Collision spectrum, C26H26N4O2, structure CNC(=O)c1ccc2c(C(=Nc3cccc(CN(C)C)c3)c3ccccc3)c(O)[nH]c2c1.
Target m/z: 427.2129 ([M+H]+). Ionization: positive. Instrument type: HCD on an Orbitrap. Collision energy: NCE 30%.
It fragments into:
strong (>30%): 325.133 382.155
medium (5-30%): 279.113 297.139 351.113 427.213
weak (<5%): 222.091 396.171
